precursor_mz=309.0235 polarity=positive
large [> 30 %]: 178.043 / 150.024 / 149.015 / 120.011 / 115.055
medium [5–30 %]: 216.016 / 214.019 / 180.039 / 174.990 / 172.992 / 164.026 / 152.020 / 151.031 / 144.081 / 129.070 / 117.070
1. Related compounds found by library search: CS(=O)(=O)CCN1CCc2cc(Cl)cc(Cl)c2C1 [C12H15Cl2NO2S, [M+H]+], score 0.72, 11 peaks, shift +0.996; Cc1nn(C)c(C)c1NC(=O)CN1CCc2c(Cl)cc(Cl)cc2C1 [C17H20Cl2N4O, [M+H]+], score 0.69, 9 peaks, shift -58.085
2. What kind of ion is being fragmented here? [M+H]+
3. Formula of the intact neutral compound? C11H14Cl2N2O2S
4. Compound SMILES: c1(Cl)cc(Cl)c2c(c1)CCN(CCS(N)(=O)=O)C2
5. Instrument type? Bruker timsTOF Pro 2
6. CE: 60 eV
7. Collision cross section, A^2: 166.5
